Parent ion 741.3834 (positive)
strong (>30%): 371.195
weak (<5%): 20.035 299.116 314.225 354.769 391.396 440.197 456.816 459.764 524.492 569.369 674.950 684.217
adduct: [2M+H]+
formula: C19H25F3N2O2
instrument: Bruker timsTOF Pro 2
collision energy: 40 eV
ccs: 239.8
